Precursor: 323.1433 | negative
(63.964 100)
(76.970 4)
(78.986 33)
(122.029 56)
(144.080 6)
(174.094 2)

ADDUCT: [M-H]-
FORMULA: C16H24N2O3S
FRAGMENTS: 144.080 C10H10N-, 122.029 C3H8NO2S-, 78.986 CH3O2S-, 76.970 CHO2S-, 63.964 O2S-
SMILES: CCN(CC)S(=O)(=O)CC(=O)NC1CCc2ccccc2C1
NAME: 2-(diethylsulfamoyl)-N-(1,2,3,4-tetrahydronaphthalen-2-yl)acetamide
INSTRUMENT: Bruker timsTOF Pro 2
COLLISION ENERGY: 60 eV
CCS: 178.6
